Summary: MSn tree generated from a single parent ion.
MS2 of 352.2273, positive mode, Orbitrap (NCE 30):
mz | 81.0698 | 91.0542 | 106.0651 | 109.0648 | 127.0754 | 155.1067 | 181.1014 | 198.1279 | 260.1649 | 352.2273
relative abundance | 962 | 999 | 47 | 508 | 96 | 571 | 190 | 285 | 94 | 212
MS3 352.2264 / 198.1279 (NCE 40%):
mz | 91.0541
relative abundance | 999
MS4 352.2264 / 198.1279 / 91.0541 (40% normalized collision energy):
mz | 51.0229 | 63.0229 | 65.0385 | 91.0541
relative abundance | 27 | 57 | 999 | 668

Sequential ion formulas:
C23H30NO2+, minus C9H14O2 gives C14H16N+, minus C7H9N gives C7H7+
{"adduct": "[M+H]+", "formula": "C23H29NO2", "smiles": "CCOC(=O)C1CCC(N(Cc2ccccc2)Cc2ccccc2)CC1"}
